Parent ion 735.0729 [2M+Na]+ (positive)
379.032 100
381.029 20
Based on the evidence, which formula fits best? C15H17ClN2O2S2
Unsaturation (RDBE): 8
Instrument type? Bruker timsTOF Pro 2
Energy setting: 60 eV
CCS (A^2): 270.3
